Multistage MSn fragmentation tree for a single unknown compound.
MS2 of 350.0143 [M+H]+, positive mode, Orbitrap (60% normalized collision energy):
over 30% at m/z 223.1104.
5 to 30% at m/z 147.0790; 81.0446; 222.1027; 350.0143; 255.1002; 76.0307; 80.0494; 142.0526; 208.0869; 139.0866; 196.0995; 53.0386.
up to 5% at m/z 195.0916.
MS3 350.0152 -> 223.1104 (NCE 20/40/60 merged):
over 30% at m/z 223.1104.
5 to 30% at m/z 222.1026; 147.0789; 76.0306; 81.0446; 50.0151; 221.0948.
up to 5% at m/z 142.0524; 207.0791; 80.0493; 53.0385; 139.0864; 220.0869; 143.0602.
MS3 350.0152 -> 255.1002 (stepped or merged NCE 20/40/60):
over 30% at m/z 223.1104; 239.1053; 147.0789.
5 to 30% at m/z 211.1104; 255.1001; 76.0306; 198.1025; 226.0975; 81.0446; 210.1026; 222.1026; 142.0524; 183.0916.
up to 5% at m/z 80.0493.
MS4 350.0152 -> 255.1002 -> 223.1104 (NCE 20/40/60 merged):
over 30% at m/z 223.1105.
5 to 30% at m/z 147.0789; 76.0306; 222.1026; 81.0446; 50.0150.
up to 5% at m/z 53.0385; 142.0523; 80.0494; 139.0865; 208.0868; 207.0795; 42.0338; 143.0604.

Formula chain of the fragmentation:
C14H13IN3+ -(I)-> C14H13N3+
What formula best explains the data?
C14H12IN3
Annotation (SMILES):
Cc1cc(C)n2nc(-c3ccc(I)cc3)cc2n1
